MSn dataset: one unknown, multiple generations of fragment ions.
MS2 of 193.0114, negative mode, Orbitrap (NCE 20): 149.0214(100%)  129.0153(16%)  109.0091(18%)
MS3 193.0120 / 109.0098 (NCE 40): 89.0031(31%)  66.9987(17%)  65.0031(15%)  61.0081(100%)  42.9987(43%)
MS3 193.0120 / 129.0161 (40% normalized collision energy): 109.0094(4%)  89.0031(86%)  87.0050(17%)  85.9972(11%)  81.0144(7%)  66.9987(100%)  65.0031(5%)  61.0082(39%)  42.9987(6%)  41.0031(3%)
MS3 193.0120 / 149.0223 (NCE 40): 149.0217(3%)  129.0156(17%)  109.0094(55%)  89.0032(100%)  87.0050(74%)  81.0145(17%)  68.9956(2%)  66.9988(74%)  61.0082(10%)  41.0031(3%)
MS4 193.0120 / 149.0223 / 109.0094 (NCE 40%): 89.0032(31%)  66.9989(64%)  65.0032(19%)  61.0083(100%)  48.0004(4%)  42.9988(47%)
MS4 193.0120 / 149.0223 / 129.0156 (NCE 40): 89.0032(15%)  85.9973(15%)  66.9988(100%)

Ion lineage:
C7H4F3O3-, minus CH2F2O2 gives C6H2FO-
C7H4F3O3-, minus CHFO2 gives C6H3F2O-
C7H4F3O3-, minus CO2 gives C6H4F3O-, minus F2H2 gives C6H2FO-
C7H4F3O3-, minus CO2 gives C6H4F3O-, minus FH gives C6H3F2O-
State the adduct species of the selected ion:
[M-H]-
Neutral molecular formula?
C7H5F3O3
Which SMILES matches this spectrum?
Cc1cc(C(=O)O)c(C(F)(F)F)o1
